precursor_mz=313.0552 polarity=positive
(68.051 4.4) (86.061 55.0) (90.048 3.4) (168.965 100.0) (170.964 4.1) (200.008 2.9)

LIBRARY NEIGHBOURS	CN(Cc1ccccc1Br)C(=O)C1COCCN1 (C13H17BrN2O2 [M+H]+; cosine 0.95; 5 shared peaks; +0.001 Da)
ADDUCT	[M+H]+
FORMULA	C13H17BrN2O2
FRAGMENTS	168.965 C7H6Br+; 90.048 C7H6+; 86.061 C4H8NO+; 68.051 C4H6N+
SMILES	CN(Cc1ccc(Br)cc1)C(=O)C1CC(O)CN1
INSTRUMENT	Bruker timsTOF Pro 2
COLLISION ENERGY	40 eV
CCS	168.8
